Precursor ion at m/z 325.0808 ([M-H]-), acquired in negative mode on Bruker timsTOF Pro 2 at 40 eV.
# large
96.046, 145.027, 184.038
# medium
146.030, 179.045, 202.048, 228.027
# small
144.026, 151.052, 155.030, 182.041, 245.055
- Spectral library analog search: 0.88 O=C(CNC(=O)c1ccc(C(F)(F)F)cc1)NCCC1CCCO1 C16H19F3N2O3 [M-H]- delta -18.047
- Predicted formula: C15H13F3N2O3
- Annotate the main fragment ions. 228.027 C10H5F3NO2-; 202.048 C9H7F3NO-; 184.038 C9H5F3N-; 145.027 C7H4F3-; 96.046 C5H6NO-
- Putative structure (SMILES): O=C(CNC(=O)c1ccc(C(F)(F)F)cc1)NCc1ccco1
